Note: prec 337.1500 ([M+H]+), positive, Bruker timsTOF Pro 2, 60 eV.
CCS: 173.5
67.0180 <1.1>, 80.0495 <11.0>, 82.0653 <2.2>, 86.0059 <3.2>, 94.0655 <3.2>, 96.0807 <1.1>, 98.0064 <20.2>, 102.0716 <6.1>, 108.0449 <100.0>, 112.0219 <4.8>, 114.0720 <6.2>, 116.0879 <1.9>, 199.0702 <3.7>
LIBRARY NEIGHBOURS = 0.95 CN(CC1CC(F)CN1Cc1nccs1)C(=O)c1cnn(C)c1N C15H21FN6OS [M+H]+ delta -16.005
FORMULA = C16H21FN4OS
GROUPS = amide, tertiary amine, pyrrolidine, thiazole
SMILES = Cc1[nH]ccc1C(=O)N(C)CC1CC(F)CN1Cc1nccs1
